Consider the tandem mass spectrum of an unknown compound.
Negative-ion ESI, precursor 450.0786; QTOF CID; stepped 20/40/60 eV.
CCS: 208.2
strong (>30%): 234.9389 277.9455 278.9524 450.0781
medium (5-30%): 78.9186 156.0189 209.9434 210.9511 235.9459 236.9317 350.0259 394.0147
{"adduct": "[M-H]-", "precursor_ion": "C18H21BrN5O4-", "formula": "C18H22BrN5O4", "groups": "carbamate, benzene ring, imidazole, aryl bromide", "smiles": "c1(=O)[nH]c2cc(Br)cc(-c3nc(C(NC(=O)OC(C)(C)C)C(C)C)no3)c2[nH]1"}
